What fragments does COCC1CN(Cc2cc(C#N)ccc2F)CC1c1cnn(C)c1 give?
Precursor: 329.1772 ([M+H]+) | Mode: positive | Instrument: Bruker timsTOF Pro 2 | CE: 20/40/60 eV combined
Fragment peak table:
94.0654 / 2.9 <C6H8N+>, 95.0607 / 6.6 <C5H7N2+>,
107.0295 / 11.5 <C7H4F+>, 121.0766 / 4.4,
134.0405 / 100.0 <C8H5FN+>, 135.0921 / 9.9 <C8H11N2+>,
163.0670 / 16.1 <C9H8FN2+>, 167.1183 / 17.5 <C9H15N2O+>,
297.1510 / 4.5 <C17H18FN4+>, 329.1778 / 68.5 <C18H22FN4O+>
